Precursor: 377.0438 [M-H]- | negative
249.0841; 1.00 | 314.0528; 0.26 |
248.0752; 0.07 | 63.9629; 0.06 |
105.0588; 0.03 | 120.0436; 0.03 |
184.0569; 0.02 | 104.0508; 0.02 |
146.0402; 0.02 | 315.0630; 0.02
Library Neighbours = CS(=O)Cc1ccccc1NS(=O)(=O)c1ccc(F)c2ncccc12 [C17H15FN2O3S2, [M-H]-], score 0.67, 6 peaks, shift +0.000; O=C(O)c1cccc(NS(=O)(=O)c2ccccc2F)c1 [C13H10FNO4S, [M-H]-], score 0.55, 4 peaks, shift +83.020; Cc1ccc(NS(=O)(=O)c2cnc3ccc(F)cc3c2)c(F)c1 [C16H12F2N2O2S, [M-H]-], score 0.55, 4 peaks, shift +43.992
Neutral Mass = 378.0508
Formula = C17H15FN2O3S2
Precursor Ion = C17H14FN2O3S2-
Fragments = 314.0528 C16H11FN2O2S-; 105.0588 C7H7N-; 63.9629 O2S-
Rdbe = 11
Smiles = c1cc(S(=O)(=O)Nc2cccc(CS(C)=O)c2)c2cccnc2c1F
Instrument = Bruker timsTOF Pro 2
Collision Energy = 40 eV
Ccs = 181.0
